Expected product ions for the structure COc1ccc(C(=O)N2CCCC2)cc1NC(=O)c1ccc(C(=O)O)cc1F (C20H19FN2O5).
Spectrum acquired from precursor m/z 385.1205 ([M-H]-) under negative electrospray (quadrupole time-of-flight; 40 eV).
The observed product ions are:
+++ (above 30% of base peak): 290.106 | ++ (5-30%): 320.116 306.100 | + (below 5%): 193.053 305.092 209.048
